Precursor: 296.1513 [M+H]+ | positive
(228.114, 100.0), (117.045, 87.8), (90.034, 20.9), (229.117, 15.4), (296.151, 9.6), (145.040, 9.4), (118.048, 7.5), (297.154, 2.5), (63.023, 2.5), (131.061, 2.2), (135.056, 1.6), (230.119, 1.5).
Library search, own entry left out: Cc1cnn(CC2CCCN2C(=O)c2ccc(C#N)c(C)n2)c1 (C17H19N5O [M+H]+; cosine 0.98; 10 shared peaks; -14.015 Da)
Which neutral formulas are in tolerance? C16H17N5O (+2.4 ppm), C11H17F4N5 (+6.8 ppm), C11H23FN3O3P (-7.1 ppm); 21 CHNOPSFCl formulas within 10 ppm
Suggest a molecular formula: C16H17N5O
Identify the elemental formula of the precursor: C16H18N5O+
Name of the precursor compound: 2-methyl-6-{2-[(1H-pyrazol-1-yl)methyl]pyrrolidine-1-carbonyl}pyridine-3-carbonitrile
2D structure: n1(CC2CCCN2C(=O)c2ccc(C#N)c(C)n2)cccn1
Instrument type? Bruker timsTOF Pro 2
Collision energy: 20/40/60 eV combined
CCS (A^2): 172.6
